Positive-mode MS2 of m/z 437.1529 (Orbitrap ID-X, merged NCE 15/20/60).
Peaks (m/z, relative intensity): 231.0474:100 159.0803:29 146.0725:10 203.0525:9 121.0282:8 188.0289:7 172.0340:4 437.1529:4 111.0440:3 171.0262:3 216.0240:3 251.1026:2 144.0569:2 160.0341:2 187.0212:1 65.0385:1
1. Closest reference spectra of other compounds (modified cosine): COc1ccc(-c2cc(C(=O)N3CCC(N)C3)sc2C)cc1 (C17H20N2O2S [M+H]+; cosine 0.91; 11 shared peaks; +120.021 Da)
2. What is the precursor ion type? [M+H]+
3. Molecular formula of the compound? C24H24N2O4S
4. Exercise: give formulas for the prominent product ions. 231.0474 C13H11O2S+; 159.0803 C11H11O+; 146.0725 C10H10O+
5. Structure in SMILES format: C(=O)(c1cccc(O)c1)N1CCN(C(=O)c2cc(-c3ccc(OC)cc3)c(C)s2)CC1
